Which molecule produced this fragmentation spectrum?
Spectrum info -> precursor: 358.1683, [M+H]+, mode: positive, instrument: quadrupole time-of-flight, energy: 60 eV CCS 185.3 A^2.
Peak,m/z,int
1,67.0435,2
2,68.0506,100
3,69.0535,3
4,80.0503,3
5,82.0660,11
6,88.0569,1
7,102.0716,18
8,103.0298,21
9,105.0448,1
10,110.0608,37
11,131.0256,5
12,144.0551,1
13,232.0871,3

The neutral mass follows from [M+H]+ as 358.1683 - 1.0073 = 357.1610 Da.
Formula: C18H20FN5O2, +2.6 ppm, RDBE 11 (one of 52 candidates at 10 ppm).
Fragment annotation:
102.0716 C5H9FN+, loss of C13H12N4O2
82.0660 C5H8N+, loss of C13H13FN4O2
68.0506 C4H6N+, loss of C14H15FN4O2
This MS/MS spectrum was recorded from Cc1noc(C)c1CN1CC(F)CC1CNC(=O)c1ccc(C#N)cn1, which has the formula C18H20FN5O2.
